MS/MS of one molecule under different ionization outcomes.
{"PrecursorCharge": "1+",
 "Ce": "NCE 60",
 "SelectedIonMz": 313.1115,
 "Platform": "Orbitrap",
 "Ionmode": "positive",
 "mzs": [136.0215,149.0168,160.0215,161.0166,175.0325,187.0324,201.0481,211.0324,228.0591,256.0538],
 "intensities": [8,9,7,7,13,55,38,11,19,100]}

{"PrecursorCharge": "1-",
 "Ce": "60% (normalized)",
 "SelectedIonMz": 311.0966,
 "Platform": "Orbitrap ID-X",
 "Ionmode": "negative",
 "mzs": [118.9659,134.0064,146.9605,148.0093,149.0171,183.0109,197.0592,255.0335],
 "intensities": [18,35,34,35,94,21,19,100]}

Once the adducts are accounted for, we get 312.1042 from 313.1115 as [M+H]+; 312.1039 from 311.0966 as [M-H]-.
{"formula": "C16H16N4OS", "fragments": "from the [M-H]- precursor, 255.0335 C12H7N4OS-, 134.0064 C7H4NS-", "smiles": "CC(=NC1CC1)c1c(C)[nH]n(-c2nc3ccccc3s2)c1=O"}
